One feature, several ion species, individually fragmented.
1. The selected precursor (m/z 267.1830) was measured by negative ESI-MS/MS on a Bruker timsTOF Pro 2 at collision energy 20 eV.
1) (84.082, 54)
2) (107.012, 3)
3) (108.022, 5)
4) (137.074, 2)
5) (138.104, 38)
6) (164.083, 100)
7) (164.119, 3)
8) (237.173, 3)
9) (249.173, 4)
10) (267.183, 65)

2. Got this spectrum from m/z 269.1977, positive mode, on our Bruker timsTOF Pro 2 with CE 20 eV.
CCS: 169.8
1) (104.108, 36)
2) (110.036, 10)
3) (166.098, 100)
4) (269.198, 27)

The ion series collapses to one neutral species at 268.1903 from 267.1830 as [M-H]-; 268.1904 from 269.1977 as [M+H]+.
Formula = C13H24N4O2
Fragments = from the [M+H]+ precursor, 166.098 C8H12N3O+; 110.036 C4H4N3O+; 104.108 C5H14NO+
Smiles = CC(C)Cn1cc(NC(=O)N(CCO)C(C)C)cn1
